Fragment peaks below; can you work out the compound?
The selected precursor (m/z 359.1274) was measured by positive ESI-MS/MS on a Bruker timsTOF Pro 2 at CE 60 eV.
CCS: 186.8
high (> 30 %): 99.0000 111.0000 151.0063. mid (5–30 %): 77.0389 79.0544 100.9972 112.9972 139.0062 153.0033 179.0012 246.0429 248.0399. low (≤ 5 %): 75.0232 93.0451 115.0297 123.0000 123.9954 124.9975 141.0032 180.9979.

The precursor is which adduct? [M+H]+. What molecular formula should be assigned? C18H19ClN4O2. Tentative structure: O=C(NC1C=CC(CO)C1)c1nc(C2CC2)n(-c2ccccc2Cl)n1.
